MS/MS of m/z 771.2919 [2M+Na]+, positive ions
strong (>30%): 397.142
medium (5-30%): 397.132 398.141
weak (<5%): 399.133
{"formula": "C16H26N2O6S", "instrument": "Bruker timsTOF Pro 2", "collision_energy": "40 eV", "ccs": "257.9"}
